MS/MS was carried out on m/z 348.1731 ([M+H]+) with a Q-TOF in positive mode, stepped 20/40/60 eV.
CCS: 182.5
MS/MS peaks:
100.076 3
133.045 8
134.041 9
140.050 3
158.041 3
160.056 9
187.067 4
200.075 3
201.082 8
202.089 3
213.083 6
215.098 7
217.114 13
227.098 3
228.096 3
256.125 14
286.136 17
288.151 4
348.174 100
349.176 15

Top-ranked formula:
C18H22FN3O3
SMILES:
COCCN1CCN(c2cc(COC)nc3ccc(F)cc23)CC1=O
Name:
4-[6-fluoro-2-(methoxymethyl)quinolin-4-yl]-1-(2-methoxyethyl)piperazin-2-one
